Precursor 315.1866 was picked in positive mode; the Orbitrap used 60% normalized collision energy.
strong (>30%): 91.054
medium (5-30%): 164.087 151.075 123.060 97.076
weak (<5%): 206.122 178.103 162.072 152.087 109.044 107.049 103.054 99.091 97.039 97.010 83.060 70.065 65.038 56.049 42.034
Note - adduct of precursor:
[M+H]+
Top-ranked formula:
C19H23FN2O
Determine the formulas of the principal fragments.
164.087 C10H11FN+, 123.060 C8H8F+, 91.054 C7H7+
Resolved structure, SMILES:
OC(CN1CCN(Cc2ccccc2)CC1)c1ccc(F)cc1
Common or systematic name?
2-(4-benzyl-1-piperazinyl)-1-(4-fluorophenyl)ethanol
